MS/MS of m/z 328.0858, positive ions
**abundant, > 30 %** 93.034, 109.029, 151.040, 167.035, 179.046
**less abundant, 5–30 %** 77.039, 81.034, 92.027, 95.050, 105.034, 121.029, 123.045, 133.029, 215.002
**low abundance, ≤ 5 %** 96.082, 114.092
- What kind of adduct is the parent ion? [M+H]+
- Possible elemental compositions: C10H19ClF4NO2P (+2.2 ppm), C16H19Cl2NO2 (-2.3 ppm), C14H17NO6S (+2.6 ppm), C10H16F2N3O5P (-3.2 ppm), C9H15ClF5N3O2 (+3.8 ppm); 69 CHNOPSFCl formulas within 10 ppm
- Empirical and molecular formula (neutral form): C14H17NO6S
- Which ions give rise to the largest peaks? 215.002 C8H7O5S+; 151.040 C8H7O3+; 121.029 C7H5O2+; 105.034 C7H5O+; 93.034 C6H5O+; 92.027 C6H4O+; 81.034 C5H5O+; 77.039 C6H5+
- Molecular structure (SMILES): O=C(O)COc1ccc(S(=O)(=O)N2CCC23CCOC3)cc1
- Which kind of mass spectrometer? Bruker timsTOF Pro 2
- Which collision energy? 40 eV
- Collision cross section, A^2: 167.9
